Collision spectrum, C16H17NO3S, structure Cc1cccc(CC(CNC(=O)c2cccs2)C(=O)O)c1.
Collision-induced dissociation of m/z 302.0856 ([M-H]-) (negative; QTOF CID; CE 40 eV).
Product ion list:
82.9967, 100 = C4H3S-; 126.0021, 32 = C5H4NOS-; 163.0769, 10 = C10H11O2-
CCS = 176.5
